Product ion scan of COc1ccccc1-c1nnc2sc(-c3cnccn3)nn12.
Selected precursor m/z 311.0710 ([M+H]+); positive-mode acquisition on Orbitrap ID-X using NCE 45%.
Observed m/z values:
tall (over 30%) at m/z 296.0476 [C13H8N6OS+]	123.0009	134.0598	311.0712 [C14H11N6OS+]	71.9900.
medium (5 to 30%) at m/z 97.0395	133.0520	163.0085	107.0489 [C7H7O+]	141.0116	119.0364	52.0181.
short (up to 5%) at m/z 125.0344	268.0522	120.0434	201.0769.
